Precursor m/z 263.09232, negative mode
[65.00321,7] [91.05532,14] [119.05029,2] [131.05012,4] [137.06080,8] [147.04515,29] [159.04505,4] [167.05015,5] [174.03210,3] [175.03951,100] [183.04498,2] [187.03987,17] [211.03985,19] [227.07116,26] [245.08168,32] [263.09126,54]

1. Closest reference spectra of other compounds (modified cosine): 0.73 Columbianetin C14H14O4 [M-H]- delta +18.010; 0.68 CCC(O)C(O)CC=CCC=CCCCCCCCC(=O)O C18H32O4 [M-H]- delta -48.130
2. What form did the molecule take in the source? [M-H]-
3. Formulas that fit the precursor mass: C12H18F2O2S (+0.1 ppm), C14H16O5 (-0.7 ppm), C7H16N6O3S (-3.3 ppm), C15H20S2 (-4.0 ppm); 11 CHNOPSFCl formulas within 5 ppm
4. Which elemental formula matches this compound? C14H16O5
5. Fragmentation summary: 245.08168 C14H13O4-, 227.07116 C14H11O3-, 211.03985 C13H7O3-, 175.03951 C10H7O3-, 147.04515 C9H7O2-
6. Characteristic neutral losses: H2O (water) to 245.08168, H4O2 (two waters) to 227.07116
7. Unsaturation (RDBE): 7
8. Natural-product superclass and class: Shikimates and Phenylpropanoids; Coumarins
9. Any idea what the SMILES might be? CC(C)(O)C(O)Cc1cc2ccc(=O)oc2cc1O
10. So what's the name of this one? (+)-Peusedanol
11. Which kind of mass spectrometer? Orbitrap ID-X, MSn scans merged into one pseudo-MS2
12. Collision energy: merged NCE 20/40/45/60
